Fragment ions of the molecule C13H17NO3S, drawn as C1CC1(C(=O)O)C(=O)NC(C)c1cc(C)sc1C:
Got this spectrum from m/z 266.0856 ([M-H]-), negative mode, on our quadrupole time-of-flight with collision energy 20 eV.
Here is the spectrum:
266.0851 [75] [C13H16NO3S-] 222.0956 [53] [C12H16NOS-] 188.1077 [10] 101.0059 [7] 84.0449 [100] [C4H6NO-]
